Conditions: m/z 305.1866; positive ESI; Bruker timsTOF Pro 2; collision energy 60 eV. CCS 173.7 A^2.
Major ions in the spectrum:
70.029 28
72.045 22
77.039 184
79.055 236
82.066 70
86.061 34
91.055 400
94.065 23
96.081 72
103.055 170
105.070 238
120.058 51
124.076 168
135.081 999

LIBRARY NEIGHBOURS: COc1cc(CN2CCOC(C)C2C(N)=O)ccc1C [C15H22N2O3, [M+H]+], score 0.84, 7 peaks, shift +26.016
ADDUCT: [M+H]+
NEUTRAL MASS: 304.1787
CANDIDATE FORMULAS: C10H24N8OS (-0.2 ppm), C14H25FN2O4 (-1.7 ppm), C17H24N2O3 (+2.1 ppm), C12H25ClN6O (+4.9 ppm), C14H28N2O3S (-9.0 ppm); 15 CHNOPSFCl formulas within 10 ppm
FORMULA: C17H24N2O3
PRECURSOR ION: C17H25N2O3+
SMILES: COc1ccc(CNC(=O)N2CCOCC2C2CC2)c(C)c1
NAME: 3-cyclopropyl-N-[(4-methoxy-2-methylphenyl)methyl]morpholine-4-carboxamide
